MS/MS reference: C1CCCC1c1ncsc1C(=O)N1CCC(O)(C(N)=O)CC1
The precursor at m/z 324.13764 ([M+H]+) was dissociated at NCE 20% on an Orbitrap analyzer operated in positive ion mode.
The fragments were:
98.05980	5
110.05979	7
127.08634	15
162.03697	2
180.04753	98
324.13687	100
